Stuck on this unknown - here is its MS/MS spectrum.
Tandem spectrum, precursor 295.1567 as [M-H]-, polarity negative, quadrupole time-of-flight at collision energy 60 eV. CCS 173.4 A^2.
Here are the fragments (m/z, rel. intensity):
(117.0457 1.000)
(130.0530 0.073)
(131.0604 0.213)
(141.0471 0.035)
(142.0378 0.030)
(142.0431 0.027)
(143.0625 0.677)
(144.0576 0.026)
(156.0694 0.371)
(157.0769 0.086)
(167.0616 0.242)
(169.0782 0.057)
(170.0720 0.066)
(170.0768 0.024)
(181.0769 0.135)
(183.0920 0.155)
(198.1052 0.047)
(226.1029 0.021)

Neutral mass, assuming [M-H]-: 295.1567 + 1.0073 = 296.1640 Da.
Filtering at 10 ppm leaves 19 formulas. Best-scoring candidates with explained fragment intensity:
C17H20N4O +0.9 ppm, 98%
C14H21FN4O2 -3.0 ppm, 80%
C15H25N2O2P -4.7 ppm, 82%
C16H25ClN2O -5.3 ppm, 66%
C10H17FN10 +6.1 ppm, 98%
Tie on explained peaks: C17H20N4O vs C10H17FN10. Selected C17H20N4O at +0.9 ppm, RDBE 10.
Fragment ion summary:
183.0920 C12H11N2-, loss of C5H8N2O
181.0769 C12H9N2-, loss of C5H10N2O
167.0616 C11H7N2-, loss of C6H12N2O
156.0694 C10H8N2-, loss of C7H11N2O
143.0625 C9H7N2-, loss of C8H12N2O
131.0604 C8H7N2-, loss of C9H12N2O
117.0457 C7H5N2-, loss of C10H14N2O
The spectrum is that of 3-[2-(1H-1,3-benzodiazol-2-yl)piperidin-1-yl]-2,2-dimethyl-3-oxopropanenitrile, C17H20N4O, SMILES CC(C)(C#N)C(=O)N1CCCCC1c1nc2ccccc2[nH]1.
